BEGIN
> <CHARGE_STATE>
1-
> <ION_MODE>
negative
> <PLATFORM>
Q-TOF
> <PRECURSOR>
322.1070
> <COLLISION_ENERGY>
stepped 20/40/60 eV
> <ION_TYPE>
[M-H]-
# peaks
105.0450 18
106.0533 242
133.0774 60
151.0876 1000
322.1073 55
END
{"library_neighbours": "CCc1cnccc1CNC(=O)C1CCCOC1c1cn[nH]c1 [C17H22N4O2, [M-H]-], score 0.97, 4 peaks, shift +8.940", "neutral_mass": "323.1149", "formula": "C14H18ClN5O2", "precursor_ion": "C14H17ClN5O2-", "fragments": "151.0876 C8H11N2O-; 133.0774 C8H9N2-; 106.0533 C6H6N2-", "smiles": "Cn1cc(Cl)c(CNC(=O)C2CCCOC2c2cn[nH]c2)n1"}
